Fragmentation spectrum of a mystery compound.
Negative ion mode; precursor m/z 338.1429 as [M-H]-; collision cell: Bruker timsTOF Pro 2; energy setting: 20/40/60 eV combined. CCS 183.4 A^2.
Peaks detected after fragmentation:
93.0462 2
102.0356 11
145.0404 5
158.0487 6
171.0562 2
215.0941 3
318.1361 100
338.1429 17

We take [M-H]-, so the intact neutral weighs 338.1429 + 1.0073 = 339.1502 Da.
Mass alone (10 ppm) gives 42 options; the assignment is C18H18FN5O, error +1.9 ppm, RDBE 12.
Explaining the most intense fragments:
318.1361 C18H16N5O-, loss of hydrogen fluoride (FH)
215.0941 C11H11N4O-, loss of C7H6FN
145.0404 C8H5N2O-, loss of C10H12FN3
Substructures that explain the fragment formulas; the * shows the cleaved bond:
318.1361 *C1CC(CNC(=O)c2cccc(C#N)c2)N(Cc2cncnc2)C1
215.0941 *C(=O)NCC1CC(*)CN1Cc1cncnc1
145.0404 *NC(=O)c1cccc(C#N)c1
Record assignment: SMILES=c1ccc(C(=O)NCC2CC(F)CN2Cc2cncnc2)cc1C#N; formula=C18H18FN5O
